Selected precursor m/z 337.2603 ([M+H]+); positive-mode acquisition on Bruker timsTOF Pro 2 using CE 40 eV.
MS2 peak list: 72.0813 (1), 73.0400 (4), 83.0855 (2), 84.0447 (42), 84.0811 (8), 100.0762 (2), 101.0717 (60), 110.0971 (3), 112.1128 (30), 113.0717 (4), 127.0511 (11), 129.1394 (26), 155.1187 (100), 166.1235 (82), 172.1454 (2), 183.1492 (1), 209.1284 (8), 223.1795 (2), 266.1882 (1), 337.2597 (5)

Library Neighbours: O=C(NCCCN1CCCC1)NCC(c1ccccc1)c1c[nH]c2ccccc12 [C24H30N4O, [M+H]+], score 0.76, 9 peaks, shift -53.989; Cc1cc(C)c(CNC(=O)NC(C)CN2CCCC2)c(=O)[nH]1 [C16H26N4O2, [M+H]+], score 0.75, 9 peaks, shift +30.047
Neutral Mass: 336.2525
Formula: C18H32N4O2
Fragments: 166.1235 C10H16NO+; 155.1187 C8H15N2O+; 112.1128 C7H14N+; 101.0717 C4H9N2O+; 84.0447 C4H6NO+
Rdbe: 5
Smiles: C1CCCC(N2CC(NC(=O)NCCCN3CCCC3)CC2=O)C1
